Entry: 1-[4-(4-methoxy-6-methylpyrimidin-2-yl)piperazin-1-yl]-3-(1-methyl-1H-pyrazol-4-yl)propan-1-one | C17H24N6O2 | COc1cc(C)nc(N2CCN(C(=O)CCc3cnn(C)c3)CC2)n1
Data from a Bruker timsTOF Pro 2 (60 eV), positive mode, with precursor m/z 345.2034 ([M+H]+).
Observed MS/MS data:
tall (over 30%): 95.0610; 166.0983
medium (5 to 30%): 83.0609; 84.0448; 109.0767; 110.0604; 123.0560; 140.0824; 151.0747
short (up to 5%): 82.0654; 83.0246; 150.0666; 192.1140
Collision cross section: 175.1
